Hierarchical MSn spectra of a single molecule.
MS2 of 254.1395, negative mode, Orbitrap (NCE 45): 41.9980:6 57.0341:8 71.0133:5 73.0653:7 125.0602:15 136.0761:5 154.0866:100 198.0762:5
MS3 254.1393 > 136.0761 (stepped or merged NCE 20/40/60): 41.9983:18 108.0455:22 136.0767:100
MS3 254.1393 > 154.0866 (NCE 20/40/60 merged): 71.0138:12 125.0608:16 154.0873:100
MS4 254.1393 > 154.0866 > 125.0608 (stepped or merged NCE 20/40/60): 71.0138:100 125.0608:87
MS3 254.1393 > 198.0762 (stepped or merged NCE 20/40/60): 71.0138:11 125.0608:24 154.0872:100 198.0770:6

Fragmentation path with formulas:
C13H20NO4- -(C5H10O3)-> C8H10NO-
C13H20NO4- -(C5H8O2)-> C8H12NO2- -(CH3N)-> C7H9O2-
C13H20NO4- -(C4H8)-> C9H12NO4-
Precursor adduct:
[M-H]-
Suggest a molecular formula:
C13H21NO4
Propose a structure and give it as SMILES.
CC(C)(C)OC(=O)N1CC(C2CC(C(=O)O)C2)C1
